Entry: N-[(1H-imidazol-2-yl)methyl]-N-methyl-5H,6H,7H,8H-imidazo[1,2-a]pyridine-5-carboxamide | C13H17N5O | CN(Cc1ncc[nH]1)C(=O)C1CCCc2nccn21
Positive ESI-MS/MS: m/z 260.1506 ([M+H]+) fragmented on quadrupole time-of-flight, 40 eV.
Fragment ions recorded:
TALL [over 30%]: [121.077 [C7H9N2+],149.072 [C8H9N2O+]]
MEDIUM [5 to 30%]: [81.046 [C4H5N2+],106.053 [C6H6N2+],119.062 [C7H7N2+],180.114 [C9H14N3O+]]
SHORT [up to 5%]: [95.061 [C5H7N2+],107.061 [C6H7N2+],112.088 [C5H10N3+],123.092 [C7H11N2+],139.087,189.114]
